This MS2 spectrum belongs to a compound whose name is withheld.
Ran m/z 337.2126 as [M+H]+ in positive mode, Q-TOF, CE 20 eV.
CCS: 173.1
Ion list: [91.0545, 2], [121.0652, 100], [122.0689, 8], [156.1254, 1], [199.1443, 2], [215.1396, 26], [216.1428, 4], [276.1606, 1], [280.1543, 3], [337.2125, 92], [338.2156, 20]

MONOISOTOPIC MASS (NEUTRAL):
336.2049
Which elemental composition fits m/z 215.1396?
C10H19N2O3+
Predicted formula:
C18H28N2O4
Detected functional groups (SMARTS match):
amide, alcohol, methoxy, tertiary amine, benzene ring, piperazine
SMILES:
COc1cccc(COCC(=O)N2CC(C)N(CCO)C(C)C2)c1
